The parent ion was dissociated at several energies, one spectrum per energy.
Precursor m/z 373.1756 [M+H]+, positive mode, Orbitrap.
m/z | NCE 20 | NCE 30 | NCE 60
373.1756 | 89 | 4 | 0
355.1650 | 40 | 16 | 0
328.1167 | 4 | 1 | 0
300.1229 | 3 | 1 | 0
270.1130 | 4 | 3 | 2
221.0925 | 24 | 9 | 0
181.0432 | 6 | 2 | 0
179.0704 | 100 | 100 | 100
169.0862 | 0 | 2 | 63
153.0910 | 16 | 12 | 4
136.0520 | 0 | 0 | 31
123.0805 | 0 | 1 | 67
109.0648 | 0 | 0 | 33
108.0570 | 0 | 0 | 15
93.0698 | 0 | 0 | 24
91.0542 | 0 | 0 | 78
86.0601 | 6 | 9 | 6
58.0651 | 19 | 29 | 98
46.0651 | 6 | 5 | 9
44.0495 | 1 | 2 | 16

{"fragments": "355.1650 C20H23N2O4+, 221.0925 C11H13N2O3+, 179.0704 C10H11O3+, 153.0910 C9H13O2+, 136.0520 C8H8O2+, 123.0805 C8H11O+, 109.0648 C7H9O+, 108.0570 C7H8O+", "formula": "C20H24N2O5", "smiles": "COc1cc(C(=O)Nc2cccc(OCC(=O)N(C)C)c2)cc(OC)c1C"}
